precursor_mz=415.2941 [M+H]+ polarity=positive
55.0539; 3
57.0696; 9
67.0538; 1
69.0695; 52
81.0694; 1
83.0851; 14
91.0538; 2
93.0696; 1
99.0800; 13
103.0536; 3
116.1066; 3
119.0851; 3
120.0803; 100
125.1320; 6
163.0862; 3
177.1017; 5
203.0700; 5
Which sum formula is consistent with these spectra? C25H38N2O3
What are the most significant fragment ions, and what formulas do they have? 120.0803 C8H10N+; 83.0851 C6H11+; 69.0695 C5H9+
Are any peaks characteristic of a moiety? 120.0803 = phenylalanine immonium, 57.0696 = butyl cation
Chemical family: Organic acids and derivatives > Carboxylic acids and derivatives
SMILES: CC(C)C1CCC(C(=O)NC(Cc2ccccc2)C(=O)NCC2CCOCC2)CC1
Name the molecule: trans-N-[(2R)-1-(oxan-4-ylmethylamino)-1-oxo-3-phenylpropan-2-yl]-4-propan-2-ylcyclohexane-1-carboxamide
Instrument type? Orbitrap ID-X
Which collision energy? NCE 60%
